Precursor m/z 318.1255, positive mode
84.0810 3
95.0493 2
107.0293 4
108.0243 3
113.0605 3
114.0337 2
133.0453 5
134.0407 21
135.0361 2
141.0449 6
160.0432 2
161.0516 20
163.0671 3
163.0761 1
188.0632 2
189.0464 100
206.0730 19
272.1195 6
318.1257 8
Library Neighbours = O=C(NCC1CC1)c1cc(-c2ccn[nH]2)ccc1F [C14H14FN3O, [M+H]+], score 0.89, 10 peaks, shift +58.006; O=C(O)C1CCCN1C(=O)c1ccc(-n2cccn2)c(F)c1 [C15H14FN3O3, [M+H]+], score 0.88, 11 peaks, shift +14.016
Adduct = [M+H]+
Formula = C16H16FN3O3
Fragments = 272.1195 C15H15FN3O+; 206.0730 C10H9FN3O+; 189.0464 C10H6FN2O+; 161.0516 C9H6FN2+; 141.0449 C9H5N2+
Neutral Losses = CH2O2 (formic acid (or H2O + CO)) to 272.1195
Groups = carboxylic acid, amide, benzene ring, pyrazole, aryl fluoride
Smiles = OC(=O)C(C)(NC(=O)c1ccc(-n2cccn2)c(F)c1)C1CC1
Instrument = Bruker timsTOF Pro 2
Collision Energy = stepped 20/40/60 eV
Ccs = 245.8
